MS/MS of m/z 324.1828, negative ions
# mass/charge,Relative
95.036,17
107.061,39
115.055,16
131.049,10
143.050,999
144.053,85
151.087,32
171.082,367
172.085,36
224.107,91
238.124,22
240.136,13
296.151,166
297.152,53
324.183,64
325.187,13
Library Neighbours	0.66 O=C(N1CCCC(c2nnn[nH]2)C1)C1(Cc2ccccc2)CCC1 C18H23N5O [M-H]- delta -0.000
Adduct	[M-H]-
Candidate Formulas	C18H23N5O (-0.6 ppm), C15H24FN5O2 (-4.1 ppm), C15H29F2NO2S (+4.2 ppm); 20 CHNOPSFCl formulas within 10 ppm
Formula	C18H23N5O
Name	1-[1-(2-methylphenyl)cyclobutanecarbonyl]-3-(1H-1,2,3,4-tetrazol-5-yl)piperidine
Smiles	Cc1ccccc1C1(C(=O)N2CCCC(c3nnn[nH]3)C2)CCC1
Instrument	Bruker timsTOF Pro 2
Collision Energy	40 eV
Ccs	191.8
